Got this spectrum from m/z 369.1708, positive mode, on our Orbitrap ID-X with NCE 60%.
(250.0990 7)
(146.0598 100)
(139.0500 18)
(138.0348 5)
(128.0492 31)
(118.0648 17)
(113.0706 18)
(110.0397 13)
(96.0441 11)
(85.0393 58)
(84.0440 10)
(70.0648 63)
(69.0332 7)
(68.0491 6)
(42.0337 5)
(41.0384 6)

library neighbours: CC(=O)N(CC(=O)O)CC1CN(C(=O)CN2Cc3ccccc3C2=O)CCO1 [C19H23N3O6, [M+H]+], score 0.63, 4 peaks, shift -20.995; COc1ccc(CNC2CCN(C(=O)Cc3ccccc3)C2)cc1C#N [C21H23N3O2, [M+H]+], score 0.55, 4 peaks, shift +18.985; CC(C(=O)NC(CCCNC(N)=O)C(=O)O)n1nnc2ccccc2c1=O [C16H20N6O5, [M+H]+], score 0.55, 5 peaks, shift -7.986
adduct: [M+H]+
formula: C20H21FN4O2
precursor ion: C20H22FN4O2+
smiles: c1cc(NC(=O)NC2CCN(C(=O)N3CCc4ccccc43)C2)ccc1F
